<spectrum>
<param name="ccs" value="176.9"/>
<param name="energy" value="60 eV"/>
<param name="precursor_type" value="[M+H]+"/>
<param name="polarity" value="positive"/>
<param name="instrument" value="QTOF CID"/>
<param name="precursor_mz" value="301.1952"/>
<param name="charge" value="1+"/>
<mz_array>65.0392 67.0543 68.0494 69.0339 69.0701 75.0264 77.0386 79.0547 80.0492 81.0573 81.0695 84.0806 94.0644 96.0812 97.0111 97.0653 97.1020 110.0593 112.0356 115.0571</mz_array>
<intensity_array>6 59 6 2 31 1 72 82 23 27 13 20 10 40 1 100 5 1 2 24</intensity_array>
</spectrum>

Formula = C15H28N2O2S
Rdbe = 3
Smiles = CSC1(CNC(=O)NCC2(C)CCCC2)CCOCC1
